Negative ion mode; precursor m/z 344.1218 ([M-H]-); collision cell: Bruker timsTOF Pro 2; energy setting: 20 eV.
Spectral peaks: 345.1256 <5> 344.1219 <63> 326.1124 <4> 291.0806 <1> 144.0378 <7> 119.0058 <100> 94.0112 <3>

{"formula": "C18H17F2N3O2", "name": "N-{1-[5-(difluoromethyl)-1,2,4-oxadiazol-3-yl]ethyl}-2,6-dimethylnaphthalene-1-carboxamide", "smiles": "Cc1ccc2c(C(=O)NC(C)c3noc(C(F)F)n3)c(C)ccc2c1"}
